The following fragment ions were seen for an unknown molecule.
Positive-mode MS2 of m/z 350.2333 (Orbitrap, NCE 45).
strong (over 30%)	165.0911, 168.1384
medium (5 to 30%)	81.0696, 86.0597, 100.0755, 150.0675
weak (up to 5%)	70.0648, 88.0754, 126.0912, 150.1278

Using [M+H]+, the arithmetic 350.2333 - 1.0073 gives 349.2260 Da for M.
Neutral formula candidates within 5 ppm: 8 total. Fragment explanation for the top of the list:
C13H31N7O2S +0.1 ppm, 69%
C20H31NO4 +2.0 ppm, 100%
C18H33F2NOS +2.7 ppm, 69%
Top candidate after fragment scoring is C20H31NO4 at +2.0 ppm with RDBE 6.
Breaking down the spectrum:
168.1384 C10H18NO+, loss of C10H14O3
165.0911 C10H13O2+, loss of C10H19NO2
150.0675 C9H10O2+, loss of C11H22NO2
100.0755 C5H10NO+, loss of C15H22O3
86.0597 C4H8NO+, loss of C16H24O3
Proposed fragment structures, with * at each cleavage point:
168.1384 *C1CCCCC1N1CCC(O)C1
165.0911 *CCc1ccc(OC)c(OC)c1
150.0675 *Cc1ccc(OC)c(OC)c1
100.0755 *C(*)N1CCC(O)C1
Here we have Vernakalant, C20H31NO4, whose SMILES is COc1ccc(CCOC2CCCCC2N2CCC(O)C2)cc1OC.
Which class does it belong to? Phenols / Tyrosols and derivatives
